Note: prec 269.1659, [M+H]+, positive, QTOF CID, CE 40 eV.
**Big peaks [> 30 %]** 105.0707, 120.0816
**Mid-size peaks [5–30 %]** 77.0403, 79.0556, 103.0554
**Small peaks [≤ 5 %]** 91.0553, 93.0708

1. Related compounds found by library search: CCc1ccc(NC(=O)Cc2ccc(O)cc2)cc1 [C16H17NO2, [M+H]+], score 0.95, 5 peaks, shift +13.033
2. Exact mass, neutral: 268.1576
3. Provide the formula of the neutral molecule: C17H20N2O
4. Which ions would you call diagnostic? 120.0816 = phenylalanine immonium; 91.0553 = benzyl/tropylium; 77.0403 = phenyl
5. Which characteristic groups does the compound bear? amide; primary amine; benzene ring
6. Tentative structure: c1ccccc1CC(N)C(=O)NCc1ccc(C)cc1
